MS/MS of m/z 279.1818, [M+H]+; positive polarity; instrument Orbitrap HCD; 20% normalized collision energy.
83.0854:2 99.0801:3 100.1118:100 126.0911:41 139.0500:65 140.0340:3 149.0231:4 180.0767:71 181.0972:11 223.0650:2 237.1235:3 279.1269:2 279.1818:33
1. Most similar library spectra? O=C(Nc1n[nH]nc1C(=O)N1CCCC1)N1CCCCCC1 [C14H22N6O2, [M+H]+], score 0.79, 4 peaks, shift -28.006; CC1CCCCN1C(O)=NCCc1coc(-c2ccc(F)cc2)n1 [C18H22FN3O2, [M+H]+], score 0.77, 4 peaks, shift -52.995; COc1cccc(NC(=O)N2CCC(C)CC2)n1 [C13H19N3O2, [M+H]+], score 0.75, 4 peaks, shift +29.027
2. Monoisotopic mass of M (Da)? 278.1743
3. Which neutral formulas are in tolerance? C14H22N4O2 (+0.9 ppm), C14H30OS2 (+2.6 ppm), C11H23FN4O3 (-3.2 ppm), C9H23ClN8 (+4.0 ppm)
4. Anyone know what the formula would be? C14H22N4O2
5. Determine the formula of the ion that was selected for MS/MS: C14H23N4O2+
6. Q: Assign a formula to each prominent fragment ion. 180.0767 C8H10N3O2+; 126.0911 C7H12NO+; 100.1118 C6H14N+
7. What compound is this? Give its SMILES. Cc1nnc(C2CC(NC(=O)N3CCCCCC3)C2)o1
